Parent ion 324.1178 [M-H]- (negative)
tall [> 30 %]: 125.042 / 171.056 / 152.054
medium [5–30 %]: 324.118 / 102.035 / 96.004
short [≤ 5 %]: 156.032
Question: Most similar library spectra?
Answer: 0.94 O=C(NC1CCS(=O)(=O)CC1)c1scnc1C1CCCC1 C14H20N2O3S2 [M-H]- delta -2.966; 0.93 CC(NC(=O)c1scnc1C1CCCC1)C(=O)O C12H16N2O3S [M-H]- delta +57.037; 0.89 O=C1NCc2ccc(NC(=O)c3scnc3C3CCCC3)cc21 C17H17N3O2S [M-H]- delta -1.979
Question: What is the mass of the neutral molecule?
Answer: 325.1249
Question: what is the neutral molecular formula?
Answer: C18H19N3OS
Question: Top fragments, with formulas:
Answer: 171.056 C10H7N2O-; 152.054 C8H10NS-; 102.035 C7H4N-
Question: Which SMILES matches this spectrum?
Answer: CC(NC(=O)c1scnc1C1CCCC1)c1ccc(C#N)cc1
Question: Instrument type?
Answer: Bruker timsTOF Pro 2
Question: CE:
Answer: stepped 20/40/60 eV
Question: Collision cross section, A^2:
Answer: 183.0
